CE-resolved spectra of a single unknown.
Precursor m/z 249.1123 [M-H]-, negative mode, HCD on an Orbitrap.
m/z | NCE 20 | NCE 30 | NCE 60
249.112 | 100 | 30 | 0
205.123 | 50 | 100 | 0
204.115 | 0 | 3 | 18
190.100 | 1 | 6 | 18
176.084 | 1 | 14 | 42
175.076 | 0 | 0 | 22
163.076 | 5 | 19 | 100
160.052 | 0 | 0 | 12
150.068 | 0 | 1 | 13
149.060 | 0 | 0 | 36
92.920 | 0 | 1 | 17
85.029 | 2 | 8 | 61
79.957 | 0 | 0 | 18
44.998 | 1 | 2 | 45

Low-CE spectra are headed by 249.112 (C14H17O4-); high-CE spectra are headed by 163.076 (C10H11O2-).
1. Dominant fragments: 205.123 C13H17O2-; 204.115 C13H16O2-; 190.100 C12H14O2-; 176.084 C11H12O2-; 175.076 C11H11O2-; 163.076 C10H11O2-; 160.052 C10H8O2-; 150.068 C9H10O2-
2. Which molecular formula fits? C14H18O4
3. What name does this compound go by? Trolox
4. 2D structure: c1(C)c(C)c(O)c(C)c2c1OC(C)(C(=O)O)CC2
